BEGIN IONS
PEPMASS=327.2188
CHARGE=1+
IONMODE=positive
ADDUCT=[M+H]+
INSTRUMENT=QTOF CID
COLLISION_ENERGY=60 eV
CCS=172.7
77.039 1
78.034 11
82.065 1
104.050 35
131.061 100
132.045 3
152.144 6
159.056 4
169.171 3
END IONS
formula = C19H26N4O
groups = amide; secondary amine; pyridine; piperidine; pyrazole
smiles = C1CNCCC1C1CCCN(C(=O)Cc2cnn3ccccc23)C1
